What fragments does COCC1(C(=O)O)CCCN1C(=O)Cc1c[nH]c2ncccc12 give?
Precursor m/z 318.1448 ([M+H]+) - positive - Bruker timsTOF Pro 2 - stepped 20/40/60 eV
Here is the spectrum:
30-100% at m/z 131.0607 [C8H7N2+] 159.0557 [C9H7N2O+] 318.1456 [C16H20N3O4+].
5-30% at m/z 84.0808 [C5H10N+] 104.0496 114.0914 [C6H12NO+] 160.0971 [C7H14NO3+] 177.0663 242.1293 [C14H16N3O+].
0-5% at m/z 274.1554 [C15H20N3O2+].
CCS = 175.1
